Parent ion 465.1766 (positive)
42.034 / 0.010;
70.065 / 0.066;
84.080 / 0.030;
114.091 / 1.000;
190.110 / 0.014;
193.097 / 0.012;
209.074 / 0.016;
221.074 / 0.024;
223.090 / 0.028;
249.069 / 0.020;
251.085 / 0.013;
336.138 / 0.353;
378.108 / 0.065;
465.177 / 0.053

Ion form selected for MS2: [M+H]+. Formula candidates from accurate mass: C22H26F2N4O3S (-0.1 ppm), C33H21FN2 (+1.0 ppm), C16H32Cl2F2N6OS (-2.2 ppm), C18H34F2O7S2 (-4.5 ppm); 132 CHNOPSFCl formulas within 5 ppm. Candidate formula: C22H26F2N4O3S. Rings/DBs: 11. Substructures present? amide; tertiary amine; thioether; benzene ring; morpholine; pyrimidine; aryl fluoride. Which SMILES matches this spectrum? O=C(CSc1nc(=O)n(CCN2CCOCC2)c2c1CCCC2)Nc1ccc(F)c(F)c1. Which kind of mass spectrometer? Orbitrap ID-X. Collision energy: NCE 20/30/60 merged.
